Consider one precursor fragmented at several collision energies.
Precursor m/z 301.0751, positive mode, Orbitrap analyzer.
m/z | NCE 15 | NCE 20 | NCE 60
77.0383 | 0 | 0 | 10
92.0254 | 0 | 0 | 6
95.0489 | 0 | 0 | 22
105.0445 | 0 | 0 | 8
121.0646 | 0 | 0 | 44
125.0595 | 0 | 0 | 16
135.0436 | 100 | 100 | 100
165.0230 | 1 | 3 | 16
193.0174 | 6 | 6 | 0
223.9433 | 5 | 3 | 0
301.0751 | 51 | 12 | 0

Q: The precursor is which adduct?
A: [M+H]+
Q: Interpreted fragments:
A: 165.0230 C6H5N4S+, 135.0436 C8H7O2+, 121.0646 C8H9O+, 95.0489 C6H7O+
Q: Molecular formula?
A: C14H12N4O2S
Q: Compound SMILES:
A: COc1ccc(C(=O)CSc2ncnc3nc[nH]c23)cc1
